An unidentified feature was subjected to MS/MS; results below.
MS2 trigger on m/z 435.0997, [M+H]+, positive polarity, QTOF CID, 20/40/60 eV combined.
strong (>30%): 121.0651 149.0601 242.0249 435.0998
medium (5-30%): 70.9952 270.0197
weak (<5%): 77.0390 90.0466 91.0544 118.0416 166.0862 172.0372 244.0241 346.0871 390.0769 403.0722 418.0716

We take [M+H]+, so the intact neutral weighs 435.0997 - 1.0073 = 434.0924 Da.
Only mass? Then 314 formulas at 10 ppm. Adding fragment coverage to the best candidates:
C20H16F2N2O7 -0.3 ppm, 100%
C11H18F3N6O7P -0.6 ppm, 100%
C21H17F3N2O3S +2.8 ppm, 100%
Coverage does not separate C21H17F3N2O3S from C20H16F2N2O7; the formula is C21H17F3N2O3S (+2.8 ppm, RDBE 13).
Top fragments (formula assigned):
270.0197 C12H7F3NOS+, loss of C9H11NO2
149.0601 C9H9O2+, loss of C12H9F3N2OS
121.0651 C8H9O+, loss of C13H9F3N2O2S
91.0544 C7H7+, loss of C14H11F3N2O3S; benzyl/tropylium
Cleaved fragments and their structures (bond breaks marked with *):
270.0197 *C(=O)Cc1csc(-c2ccc(C(F)(F)F)cc2)n1
149.0601 *Cc1ccc(C(=O)OC)cc1
121.0651 *Cc1ccc(C(*)=O)cc1
91.0544 *Cc1ccc(*)cc1
Our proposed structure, COC(=O)c1ccc(CNC(=O)Cc2csc(-c3ccc(C(F)(F)F)cc3)n2)cc1, matches the formula C21H17F3N2O3S.
